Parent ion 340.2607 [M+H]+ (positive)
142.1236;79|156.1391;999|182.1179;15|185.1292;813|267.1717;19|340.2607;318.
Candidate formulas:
C18H33N3O3 (+3.6 ppm), C16H30FN7 (-3.7 ppm), C13H34ClN7O (+6.2 ppm), C13H31F2N7O (-7.0 ppm), C18H36ClF2N (+8.8 ppm); 13 CHNOPSFCl formulas within 10 ppm
Which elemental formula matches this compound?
C18H33N3O3
Exercise: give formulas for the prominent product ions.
185.1292 C9H17N2O2+, 156.1391 C9H18NO+, 142.1236 C8H16NO+
Neutral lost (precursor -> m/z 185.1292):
C9H17NO
Structure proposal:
CCN(CC)C(=O)CCCNC(=O)N1CCCC2(CCCCO2)C1
Instrument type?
Bruker timsTOF Pro 2
Collision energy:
20 eV
Collision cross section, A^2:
185.8
